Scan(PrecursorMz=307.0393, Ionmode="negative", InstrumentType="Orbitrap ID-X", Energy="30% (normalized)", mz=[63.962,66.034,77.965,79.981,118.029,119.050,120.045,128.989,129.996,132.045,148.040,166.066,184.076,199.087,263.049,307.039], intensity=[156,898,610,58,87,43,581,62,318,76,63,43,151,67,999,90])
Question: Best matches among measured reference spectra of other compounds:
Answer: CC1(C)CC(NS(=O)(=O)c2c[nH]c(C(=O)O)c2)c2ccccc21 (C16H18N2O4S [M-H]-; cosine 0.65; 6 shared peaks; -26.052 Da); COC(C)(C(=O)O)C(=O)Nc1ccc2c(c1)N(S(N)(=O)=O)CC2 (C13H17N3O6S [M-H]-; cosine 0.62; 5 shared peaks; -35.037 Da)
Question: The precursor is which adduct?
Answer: [M-H]-
Question: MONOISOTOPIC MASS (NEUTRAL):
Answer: 308.0467
Question: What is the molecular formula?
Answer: C13H12N2O5S
Question: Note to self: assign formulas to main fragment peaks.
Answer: 263.049 C12H11N2O3S-; 132.045 C8H6NO-; 129.996 C4H4NO2S-; 120.045 C7H6NO-; 118.029 C7H4NO-; 77.965 NO2S-; 66.034 C4H4N-; 63.962 O2S-
Question: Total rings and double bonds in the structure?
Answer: 9
Question: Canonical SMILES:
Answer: O=C(O)c1cc(S(=O)(=O)NC2COc3ccccc32)c[nH]1
